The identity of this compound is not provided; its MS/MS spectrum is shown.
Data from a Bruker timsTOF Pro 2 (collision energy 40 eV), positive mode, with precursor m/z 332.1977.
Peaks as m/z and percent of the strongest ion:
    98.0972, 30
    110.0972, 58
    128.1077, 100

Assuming [M+H]+, subtracting the adduct gives 332.1977 - 1.0073 = 331.1904 Da for the neutral.
We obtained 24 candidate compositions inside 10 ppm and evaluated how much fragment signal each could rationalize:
C11H25N9OS +0.4 ppm, 100%
C18H25N3O3 +2.5 ppm, 100%
C23H25NO -9.6 ppm, 100%
C18H25N3O3 and C23H25NO tie on the fragments. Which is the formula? C18H25N3O3 (+2.5 ppm, RDBE 8).
Sub-formulas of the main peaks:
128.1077 C7H14NO+, loss of C11H12N2O2
110.0972 C7H12N+, loss of C11H14N2O3
98.0972 C6H12N+, loss of C12H14N2O3
Q: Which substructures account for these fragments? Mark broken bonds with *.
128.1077 *CN1CCCC(C)(O)C1
110.0972 *CN1CCCC(*)(C)C1
98.0972 *N1CCCC(*)(C)C1
The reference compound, CC1(O)CCCN(CC(=O)N2c3ccccc3NC(=O)C2(C)C)C1, has the formula C18H25N3O3.
